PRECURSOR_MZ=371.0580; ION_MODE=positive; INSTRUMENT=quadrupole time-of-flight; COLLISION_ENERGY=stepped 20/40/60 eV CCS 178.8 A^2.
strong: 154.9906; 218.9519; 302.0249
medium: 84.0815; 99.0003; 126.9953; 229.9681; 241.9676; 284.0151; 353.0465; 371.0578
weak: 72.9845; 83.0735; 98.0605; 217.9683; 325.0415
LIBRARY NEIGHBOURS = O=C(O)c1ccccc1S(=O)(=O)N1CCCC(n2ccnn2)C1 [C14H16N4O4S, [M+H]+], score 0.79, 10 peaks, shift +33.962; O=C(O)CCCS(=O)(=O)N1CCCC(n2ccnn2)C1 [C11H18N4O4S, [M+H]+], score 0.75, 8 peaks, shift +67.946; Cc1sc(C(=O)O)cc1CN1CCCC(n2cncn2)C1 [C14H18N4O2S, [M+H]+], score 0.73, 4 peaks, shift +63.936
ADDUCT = [M+H]+
CANDIDATE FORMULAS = C14H15ClN4O4S (+1.3 ppm), C13H17Cl2FN2O5 (+2.3 ppm), C9H16Cl2N8O2S (+3.6 ppm), C17H17ClFO4P (-8.0 ppm); 179 CHNOPSFCl formulas within 10 ppm
FORMULA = C14H15ClN4O4S
DIAGNOSTIC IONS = 84.0815 = tetrahydropyridinium (piperidine type)
SMILES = O=C(O)c1ccc(Cl)cc1S(=O)(=O)N1CCCC(n2ccnn2)C1
